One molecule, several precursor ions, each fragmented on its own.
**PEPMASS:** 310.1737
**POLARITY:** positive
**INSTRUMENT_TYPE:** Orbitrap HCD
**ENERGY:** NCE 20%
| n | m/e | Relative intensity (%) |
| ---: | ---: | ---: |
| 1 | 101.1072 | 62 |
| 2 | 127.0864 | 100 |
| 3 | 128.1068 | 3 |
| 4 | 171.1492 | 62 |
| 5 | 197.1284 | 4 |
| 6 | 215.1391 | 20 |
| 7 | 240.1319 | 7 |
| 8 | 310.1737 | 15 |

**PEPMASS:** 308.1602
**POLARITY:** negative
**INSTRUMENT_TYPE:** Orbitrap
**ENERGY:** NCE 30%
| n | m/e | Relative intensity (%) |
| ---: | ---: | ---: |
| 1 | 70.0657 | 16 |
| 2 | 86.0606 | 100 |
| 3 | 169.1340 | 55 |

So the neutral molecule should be 309.1664 from 310.1737 as [M+H]+, 309.1675 from 308.1602 as [M-H]-.
- Neutral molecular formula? C13H22F3N3O2
- MS2 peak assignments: from the [M-H]- precursor, 169.1340 C9H17N2O-; 86.0606 C4H8NO-; 70.0657 C4H8N-
- SMILES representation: CC(C)C(=O)N1CCCN(C(=O)NC(C)C(F)(F)F)CC1
- Give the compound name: 4-(2-methylpropanoyl)-N-(1,1,1-trifluoropropan-2-yl)-1,4-diazepane-1-carboxamide
